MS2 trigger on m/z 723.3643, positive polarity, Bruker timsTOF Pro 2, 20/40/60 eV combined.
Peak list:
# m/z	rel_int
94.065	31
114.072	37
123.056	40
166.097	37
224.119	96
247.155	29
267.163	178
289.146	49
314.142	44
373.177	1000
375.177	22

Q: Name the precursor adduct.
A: [2M+Na]+
Q: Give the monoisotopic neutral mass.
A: 350.1867
Q: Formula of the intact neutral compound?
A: C16H23FN6O2
Q: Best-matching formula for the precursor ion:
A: C32H46F2N12NaO4+
Q: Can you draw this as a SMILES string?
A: CCc1cc(C(=O)N(C)CC2CC(F)CN2Cc2noc(C)n2)[nH]n1
